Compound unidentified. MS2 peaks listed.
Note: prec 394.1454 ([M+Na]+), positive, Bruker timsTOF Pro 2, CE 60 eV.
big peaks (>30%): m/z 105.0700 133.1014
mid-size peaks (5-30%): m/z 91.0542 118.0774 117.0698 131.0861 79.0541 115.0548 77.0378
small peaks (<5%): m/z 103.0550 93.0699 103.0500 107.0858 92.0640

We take [M+Na]+, so the intact neutral weighs 394.1454 - 22.9892 = 371.1562 Da.
Formula: C21H25NO3S, +1.8 ppm, RDBE 10 (one of 71 candidates at 10 ppm).
Major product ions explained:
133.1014 C10H13+, loss of C11H12NNaO3S
131.0861 C10H11+, loss of C11H14NNaO3S
118.0774 C9H10+, loss of C12H15NNaO3S
117.0698 C9H9+, loss of C12H16NNaO3S
105.0700 C8H9+, loss of C13H16NNaO3S
91.0542 C7H7+, loss of C14H18NNaO3S; benzyl/tropylium
79.0541 C6H7+, loss of C15H18NNaO3S
Candidate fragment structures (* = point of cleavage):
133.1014 *Cc1ccc(C(C)C)cc1
131.0861 *Cc1ccc(C(C)C)cc1
118.0774 *c1ccc(C(C)C)cc1
117.0698 *c1ccc(C(C)C)cc1
Our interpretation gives 2-{[4-(propan-2-yl)phenyl]methanesulfonyl}-1-(1,2,3,4-tetrahydroisoquinolin-2-yl)ethan-1-one (C21H25NO3S): CC(C)c1ccc(CS(=O)(=O)CC(=O)N2CCc3ccccc3C2)cc1
